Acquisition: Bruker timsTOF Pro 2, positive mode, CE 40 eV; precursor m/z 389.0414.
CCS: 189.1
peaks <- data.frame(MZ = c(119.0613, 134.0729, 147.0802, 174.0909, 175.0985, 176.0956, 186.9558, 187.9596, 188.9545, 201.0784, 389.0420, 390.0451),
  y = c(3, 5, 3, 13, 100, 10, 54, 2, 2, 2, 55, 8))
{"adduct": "[M+H]+", "formula": "C17H14BrFN4O", "name": "2-(2-bromo-4-fluorophenyl)-N-[3-(5-methyl-1H-1,2,4-triazol-3-yl)phenyl]acetamide", "smiles": "Cc1nc(-c2cccc(NC(=O)Cc3ccc(F)cc3Br)c2)n[nH]1"}
